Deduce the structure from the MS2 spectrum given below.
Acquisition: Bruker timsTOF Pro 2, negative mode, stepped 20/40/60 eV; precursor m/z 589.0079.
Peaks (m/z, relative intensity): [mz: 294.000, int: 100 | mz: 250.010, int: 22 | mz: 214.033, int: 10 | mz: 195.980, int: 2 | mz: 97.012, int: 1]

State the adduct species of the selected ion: [2M-H]-. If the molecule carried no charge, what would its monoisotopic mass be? 295.0070. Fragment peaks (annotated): 294.000 C13H9ClNO3S-; 250.010 C12H9ClNOS-; 214.033 C12H8NOS-. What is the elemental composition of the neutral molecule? C13H10ClNO3S. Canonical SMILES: c1c(Cl)cc(C(=O)O)cc1NC(=O)Cc1cccs1. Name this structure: 3-chloro-5-[2-(thiophen-2-yl)acetamido]benzoic acid.
